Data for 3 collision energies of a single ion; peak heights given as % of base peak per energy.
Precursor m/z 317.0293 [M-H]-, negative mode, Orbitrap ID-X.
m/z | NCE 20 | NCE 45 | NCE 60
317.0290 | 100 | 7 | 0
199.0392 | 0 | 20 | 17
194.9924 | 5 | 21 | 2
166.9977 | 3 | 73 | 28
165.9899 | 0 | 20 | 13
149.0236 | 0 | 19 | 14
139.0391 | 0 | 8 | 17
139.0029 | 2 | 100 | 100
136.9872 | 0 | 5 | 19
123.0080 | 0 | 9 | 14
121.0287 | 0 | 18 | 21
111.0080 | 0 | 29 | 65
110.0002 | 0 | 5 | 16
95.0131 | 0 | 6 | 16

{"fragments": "149.0236 C8H5O3-", "formula": "C15H10O8", "class": "Phenylpropanoids and polyketides / Flavonoids", "np_class": "Shikimates and Phenylpropanoids; Flavonoids; Flavonols", "name": "Gossypetin", "smiles": "c1(O)cc(O)c2c(=O)c(O)c(-c3ccc(O)c(O)c3)oc2c1O", "reported_from": "Haldina cordifolia, Rhodiola rosea, Millettia zechiana, Lotus corniculatus and 1 more"}
